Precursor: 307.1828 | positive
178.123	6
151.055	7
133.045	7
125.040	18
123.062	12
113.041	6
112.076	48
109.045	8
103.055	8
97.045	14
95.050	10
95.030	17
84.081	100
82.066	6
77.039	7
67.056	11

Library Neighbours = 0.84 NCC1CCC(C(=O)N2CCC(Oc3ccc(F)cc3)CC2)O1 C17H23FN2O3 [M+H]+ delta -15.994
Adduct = [M+H]+
Neutral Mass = 306.1744
Formula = C17H23FN2O2
Fragments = 125.040 C7H6FO+; 112.076 C6H10NO+; 84.081 C5H10N+
Smiles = NC1CCC(C(=O)N2CCC(Oc3ccc(F)cc3)CC2)C1
Instrument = Bruker timsTOF Pro 2
Collision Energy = 60 eV
Ccs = 180.0
